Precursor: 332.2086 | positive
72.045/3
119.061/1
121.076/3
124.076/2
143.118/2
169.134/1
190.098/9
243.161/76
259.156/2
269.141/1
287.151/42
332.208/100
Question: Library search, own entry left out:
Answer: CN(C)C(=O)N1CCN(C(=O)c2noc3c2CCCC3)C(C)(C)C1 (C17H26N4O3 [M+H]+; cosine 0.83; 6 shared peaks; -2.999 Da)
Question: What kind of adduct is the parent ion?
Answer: [M+H]+
Question: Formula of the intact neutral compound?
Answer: C17H25N5O2
Question: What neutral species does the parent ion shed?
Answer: C2H7N (dimethylamine or ethylamine) to 287.151
Question: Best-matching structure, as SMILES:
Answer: CN(C)C(=O)N1CCN(C(=O)c2ccnc(C3CC3)n2)C(C)(C)C1
Question: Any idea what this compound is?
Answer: 4-(2-cyclopropylpyrimidine-4-carbonyl)-N,N,3,3-tetramethylpiperazine-1-carboxamide
Question: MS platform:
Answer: Bruker timsTOF Pro 2
Question: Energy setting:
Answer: 20 eV
Question: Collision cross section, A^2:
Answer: 185.1
